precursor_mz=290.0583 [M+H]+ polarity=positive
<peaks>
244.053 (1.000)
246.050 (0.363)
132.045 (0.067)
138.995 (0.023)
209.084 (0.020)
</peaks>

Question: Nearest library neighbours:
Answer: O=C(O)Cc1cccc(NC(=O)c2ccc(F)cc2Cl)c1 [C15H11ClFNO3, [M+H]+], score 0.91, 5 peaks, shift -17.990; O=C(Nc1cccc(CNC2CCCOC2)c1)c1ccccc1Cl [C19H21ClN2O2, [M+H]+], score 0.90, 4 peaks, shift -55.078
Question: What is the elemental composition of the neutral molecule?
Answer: C15H12ClNO3
Question: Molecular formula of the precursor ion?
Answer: C15H13ClNO3+
Question: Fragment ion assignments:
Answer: 244.053 C14H11ClNO+, 132.045 C8H6NO+
Question: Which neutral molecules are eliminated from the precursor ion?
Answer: CH2O2 (formic acid (or H2O + CO)) to 244.053
Question: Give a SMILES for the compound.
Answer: O=C(O)Cc1cccc(NC(=O)c2ccccc2Cl)c1
Question: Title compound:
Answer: 2-[3-(2-chlorobenzamido)phenyl]acetic acid
Question: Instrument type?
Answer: Bruker timsTOF Pro 2
Question: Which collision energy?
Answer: 20 eV
Question: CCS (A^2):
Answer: 160.9
